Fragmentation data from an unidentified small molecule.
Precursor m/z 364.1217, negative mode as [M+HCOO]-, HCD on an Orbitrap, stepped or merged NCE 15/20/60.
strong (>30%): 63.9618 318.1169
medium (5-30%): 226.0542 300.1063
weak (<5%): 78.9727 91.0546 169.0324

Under [M+HCOO]-, neutral M equals 364.1217 - 44.9982 = 319.1235 Da.
Taking C17H21NO3S from the 20 candidates at 5 ppm (-2.2 ppm error, RDBE 8).
Peak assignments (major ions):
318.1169 C17H20NO3S-, loss of formic acid from the adduct (CH2O2)
300.1063 C17H18NO2S-, loss of CH4O3
226.0542 C10H12NO3S-, loss of C8H10O2
63.9618 O2S-, loss of C18H22NO3
Q: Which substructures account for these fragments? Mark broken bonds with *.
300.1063 *C(CNS(=O)(=O)Cc1cccc(C)c1)Cc1ccccc1
Verdict: Cc1cccc(CS(=O)(=O)NCC(O)Cc2ccccc2)c1 (formula C17H21NO3S).
